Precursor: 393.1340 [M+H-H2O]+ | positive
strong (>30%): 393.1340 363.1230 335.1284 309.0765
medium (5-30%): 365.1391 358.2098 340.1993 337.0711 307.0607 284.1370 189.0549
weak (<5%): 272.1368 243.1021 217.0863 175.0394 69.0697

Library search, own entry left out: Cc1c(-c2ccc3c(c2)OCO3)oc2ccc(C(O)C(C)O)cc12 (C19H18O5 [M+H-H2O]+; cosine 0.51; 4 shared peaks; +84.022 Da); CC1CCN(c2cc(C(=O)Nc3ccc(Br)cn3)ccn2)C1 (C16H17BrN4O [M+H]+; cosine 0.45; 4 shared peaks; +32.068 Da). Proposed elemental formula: C23H22O7. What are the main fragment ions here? 365.1391 C22H21O5+, 363.1230 C22H19O5+, 337.0711 C19H13O6+, 335.1284 C21H19O4+, 309.0765 C18H13O5+. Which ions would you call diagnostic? 69.0697 = prenyl cation. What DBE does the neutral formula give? 13. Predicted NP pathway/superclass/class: Shikimates and Phenylpropanoids; Isoflavonoids; Rotenoids. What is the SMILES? COc1ccc2c(c1CC=C(C)C)OC1COc3cc4c(cc3C1(O)C2=O)OCO4. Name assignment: Usararotenoid C. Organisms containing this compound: Millettia usaramensis. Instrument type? Orbitrap ID-X. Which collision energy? 30% (normalized).
